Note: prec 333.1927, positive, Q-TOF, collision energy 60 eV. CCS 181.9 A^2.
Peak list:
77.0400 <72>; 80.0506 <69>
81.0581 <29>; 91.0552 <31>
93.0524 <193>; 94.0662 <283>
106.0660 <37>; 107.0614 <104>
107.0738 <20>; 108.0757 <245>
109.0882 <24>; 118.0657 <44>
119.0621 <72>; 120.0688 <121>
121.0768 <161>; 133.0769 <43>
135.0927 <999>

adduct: [M+H]+
formula: C17H24N4O3
smiles: CCCN(C(=O)C1CCCc2nn(C)cc21)C1CC(=O)N(C)C1=O
